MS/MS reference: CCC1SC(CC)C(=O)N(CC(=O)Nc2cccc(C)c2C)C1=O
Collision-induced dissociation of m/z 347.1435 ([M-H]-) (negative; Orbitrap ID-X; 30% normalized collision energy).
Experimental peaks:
strong (>30%): 137.0470 152.0704 166.0859 203.0809 313.1535
medium (5-30%): 41.9980 143.0524 184.0963 277.0995
weak (<5%): 138.0912 175.0862 289.0634
